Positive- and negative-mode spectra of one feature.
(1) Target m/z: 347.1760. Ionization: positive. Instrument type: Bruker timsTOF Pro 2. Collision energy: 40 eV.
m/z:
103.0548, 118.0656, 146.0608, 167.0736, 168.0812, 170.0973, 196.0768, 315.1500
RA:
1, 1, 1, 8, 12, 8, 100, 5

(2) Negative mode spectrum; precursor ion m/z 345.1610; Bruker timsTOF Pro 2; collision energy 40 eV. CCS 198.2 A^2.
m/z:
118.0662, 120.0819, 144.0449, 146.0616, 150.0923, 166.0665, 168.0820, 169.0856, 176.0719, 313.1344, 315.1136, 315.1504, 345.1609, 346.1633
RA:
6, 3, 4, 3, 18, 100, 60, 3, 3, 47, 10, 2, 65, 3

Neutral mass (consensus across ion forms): 346.1687 from 347.1760 as [M+H]+, 346.1683 from 345.1610 as [M-H]-
- Molecular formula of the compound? C22H22N2O2
- Annotated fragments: from the [M-H]- precursor, 315.1136 C20H15N2O2-, 313.1344 C21H17N2O-, 168.0820 C12H10N-, 166.0665 C12H8N-, 150.0923 C9H12NO-
- What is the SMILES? COC(C)c1cccc(NC(=O)c2cccc(-c3ccccn3)c2C)c1
